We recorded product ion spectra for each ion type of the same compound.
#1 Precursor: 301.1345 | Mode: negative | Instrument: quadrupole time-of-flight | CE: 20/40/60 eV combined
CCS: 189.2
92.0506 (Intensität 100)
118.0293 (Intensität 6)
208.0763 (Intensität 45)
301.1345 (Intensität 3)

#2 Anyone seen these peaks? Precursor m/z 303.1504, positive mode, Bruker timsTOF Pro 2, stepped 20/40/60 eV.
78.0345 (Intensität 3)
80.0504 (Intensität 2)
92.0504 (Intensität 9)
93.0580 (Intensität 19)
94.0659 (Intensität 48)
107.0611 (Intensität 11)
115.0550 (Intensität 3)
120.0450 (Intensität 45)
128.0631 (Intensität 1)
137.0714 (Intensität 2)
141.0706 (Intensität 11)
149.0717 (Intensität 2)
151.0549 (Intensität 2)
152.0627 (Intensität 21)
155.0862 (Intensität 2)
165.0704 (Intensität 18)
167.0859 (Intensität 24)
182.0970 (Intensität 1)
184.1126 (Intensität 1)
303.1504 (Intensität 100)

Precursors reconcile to 302.1418 from 301.1345 as [M-H]-; 302.1431 from 303.1504 as [M+H]+.
formula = C20H18N2O
fragments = from the [M+H]+ precursor, 167.0859 C13H11+, 152.0627 C12H8+, 120.0450 C7H6NO+, 94.0659 C6H8N+, 93.0580 C6H7N+
smiles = O=C(Cc1ccncc1)NC1CC1c1cccc2ccccc12
